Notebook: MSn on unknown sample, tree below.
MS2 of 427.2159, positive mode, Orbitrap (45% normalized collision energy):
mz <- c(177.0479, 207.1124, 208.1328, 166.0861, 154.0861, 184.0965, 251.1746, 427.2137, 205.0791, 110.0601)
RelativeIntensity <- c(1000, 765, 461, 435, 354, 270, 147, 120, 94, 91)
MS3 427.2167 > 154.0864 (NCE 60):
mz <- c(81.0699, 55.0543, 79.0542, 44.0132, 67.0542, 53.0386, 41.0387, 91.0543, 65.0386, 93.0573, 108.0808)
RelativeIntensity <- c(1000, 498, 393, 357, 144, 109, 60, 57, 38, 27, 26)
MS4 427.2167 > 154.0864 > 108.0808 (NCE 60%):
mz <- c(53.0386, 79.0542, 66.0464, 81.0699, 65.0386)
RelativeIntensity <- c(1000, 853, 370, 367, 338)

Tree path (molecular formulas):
C23H31N4O2S+ -(C15H19N3S)-> C8H12NO2+ -(CH2O2)-> C7H10N+
1. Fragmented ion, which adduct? [M+H]+
2. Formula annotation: C23H30N4O2S
3. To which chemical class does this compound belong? Diazinanes / Piperazines
4. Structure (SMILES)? O=C1C2CCCCC2C(=O)N1CCCCN1CCN(c2nsc3ccccc23)CC1
5. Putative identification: Perospirone
